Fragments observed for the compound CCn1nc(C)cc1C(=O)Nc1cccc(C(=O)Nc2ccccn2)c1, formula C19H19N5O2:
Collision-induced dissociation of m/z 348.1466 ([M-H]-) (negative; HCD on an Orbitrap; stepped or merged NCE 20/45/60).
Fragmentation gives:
* 41.9982 -> 13
* 68.0502 -> 9
* 81.0454 -> 57
* 92.0502 -> 9
* 119.0247 -> 5
* 195.0558 -> 4
* 238.0617 -> 32
* 348.1464 -> 100
